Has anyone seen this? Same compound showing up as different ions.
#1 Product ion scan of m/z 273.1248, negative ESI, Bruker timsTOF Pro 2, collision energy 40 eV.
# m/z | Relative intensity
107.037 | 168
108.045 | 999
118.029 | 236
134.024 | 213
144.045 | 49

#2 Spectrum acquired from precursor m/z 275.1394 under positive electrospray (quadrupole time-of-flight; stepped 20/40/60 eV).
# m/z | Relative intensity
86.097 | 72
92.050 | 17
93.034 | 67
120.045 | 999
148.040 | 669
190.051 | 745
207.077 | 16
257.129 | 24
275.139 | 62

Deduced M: 274.1321 from 273.1248 as [M-H]-; 274.1321 from 275.1394 as [M+H]+.
Question: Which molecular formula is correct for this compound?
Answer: C15H18N2O3
Question: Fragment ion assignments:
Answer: from the [M-H]- precursor, 144.045 C9H6NO-; 134.024 C7H4NO2-; 118.029 C7H4NO-; 108.045 C6H6NO-; 107.037 C6H5NO-
Question: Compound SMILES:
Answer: CC1(CNC(=O)CC2Oc3ccccc3NC2=O)CC1
Question: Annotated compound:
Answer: N-[(1-methylcyclopropyl)methyl]-2-(3-oxo-3,4-dihydro-2H-1,4-benzoxazin-2-yl)acetamide
